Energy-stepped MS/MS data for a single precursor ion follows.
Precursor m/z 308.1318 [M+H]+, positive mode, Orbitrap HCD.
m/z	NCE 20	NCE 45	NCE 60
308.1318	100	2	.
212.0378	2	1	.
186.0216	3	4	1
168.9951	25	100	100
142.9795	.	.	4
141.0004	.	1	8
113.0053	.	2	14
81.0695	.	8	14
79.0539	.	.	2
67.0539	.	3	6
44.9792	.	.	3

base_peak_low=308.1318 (C16H22NO3S+); base_peak_high=168.9951 (C7H5O3S+)
{"fragments": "168.9951 C7H5O3S+; 113.0053 C5H5OS+; 81.0695 C6H9+", "formula": "C16H21NO3S", "smiles": "CC1CC2CCCCC2N1C(=O)c1scc2c1OCCO2"}
